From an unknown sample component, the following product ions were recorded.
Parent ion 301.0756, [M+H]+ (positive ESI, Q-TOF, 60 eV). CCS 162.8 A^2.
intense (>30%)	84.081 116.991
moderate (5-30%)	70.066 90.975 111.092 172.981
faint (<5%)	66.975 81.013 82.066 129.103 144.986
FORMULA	C13H14ClFN2O3
GROUPS	amide, lactam, phenol, benzene ring, aryl fluoride, aryl chloride
SMILES	Fc1cc(Cl)c(O)c(C(=O)NC2CCCN(C)C2=O)c1
